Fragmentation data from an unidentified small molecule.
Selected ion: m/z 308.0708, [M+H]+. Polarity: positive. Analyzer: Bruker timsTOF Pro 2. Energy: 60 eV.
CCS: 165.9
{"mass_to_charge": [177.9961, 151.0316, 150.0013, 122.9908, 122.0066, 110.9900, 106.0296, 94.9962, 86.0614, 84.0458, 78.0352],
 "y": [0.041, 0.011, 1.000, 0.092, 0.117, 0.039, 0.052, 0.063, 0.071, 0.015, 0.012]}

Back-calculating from [M+H]+, 308.0708 - 1.0073 yields a neutral mass of 307.0635 Da.
Only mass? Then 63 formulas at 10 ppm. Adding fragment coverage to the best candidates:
C13H13N3O4S +2.8 ppm, 100%
C11H10FN7OS -5.3 ppm, 100%
C13H13F4NOS -6.1 ppm, 99%
Candidates C13H13N3O4S and C11H10FN7OS explain the spectrum equally; C13H13N3O4S is correct (+2.8 ppm, RDBE 9).
Fragment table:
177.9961 C8H4NO2S+, loss of C5H10N2O2
150.0013 C7H4NOS+, loss of C6H10N2O3
122.0066 C6H4NS+, loss of C7H10N2O4
106.0296 C6H4NO+, loss of C7H10N2O3S
86.0614 C4H8NO+, loss of C9H6N2O3S
Formula C13H13N3O4S - structure NC(=O)C1CN(C(=O)c2cnc(-c3ccco3)s2)CCO1.
Other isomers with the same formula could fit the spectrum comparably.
